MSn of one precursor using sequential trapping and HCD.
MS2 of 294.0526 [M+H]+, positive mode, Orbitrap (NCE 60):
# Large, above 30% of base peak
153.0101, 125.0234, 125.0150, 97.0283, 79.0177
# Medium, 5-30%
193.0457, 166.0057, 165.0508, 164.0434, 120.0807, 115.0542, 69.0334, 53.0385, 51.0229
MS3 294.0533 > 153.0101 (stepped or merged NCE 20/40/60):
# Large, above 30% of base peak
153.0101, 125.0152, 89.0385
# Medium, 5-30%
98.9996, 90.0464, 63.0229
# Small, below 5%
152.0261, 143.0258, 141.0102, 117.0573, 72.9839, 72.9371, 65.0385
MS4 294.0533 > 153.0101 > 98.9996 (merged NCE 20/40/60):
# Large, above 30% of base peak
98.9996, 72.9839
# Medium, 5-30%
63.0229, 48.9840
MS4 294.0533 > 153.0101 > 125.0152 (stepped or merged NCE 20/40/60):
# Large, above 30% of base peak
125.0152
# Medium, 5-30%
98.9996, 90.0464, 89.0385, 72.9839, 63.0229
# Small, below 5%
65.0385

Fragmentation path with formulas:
C14H13ClNO4+ -(C6H7NO3)-> C8H6ClO+ -(C3H2O)-> C5H4Cl+
C14H13ClNO4+ -(C6H7NO3)-> C8H6ClO+ -(CO)-> C7H6Cl+
1. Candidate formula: C14H12ClNO4
2. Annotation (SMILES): Cc1cc(Cl)ccc1C(=O)NCc1ccc(C(=O)O)o1
